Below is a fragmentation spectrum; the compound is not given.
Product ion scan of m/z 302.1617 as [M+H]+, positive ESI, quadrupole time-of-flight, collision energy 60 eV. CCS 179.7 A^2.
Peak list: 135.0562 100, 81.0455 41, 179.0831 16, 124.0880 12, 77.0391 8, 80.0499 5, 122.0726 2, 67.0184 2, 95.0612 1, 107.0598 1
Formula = C15H19N5O2
Smiles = CC1Cc2c(C(=O)N3CCn4cncc4C3)n[nH]c2C(C)O1
Name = rac-(5R,7S)-3-{5H,6H,7H,8H-imidazo[1,5-a]pyrazine-7-carbonyl}-5,7-dimethyl-1H,4H,5H,7H-pyrano[3,4-c]pyrazole
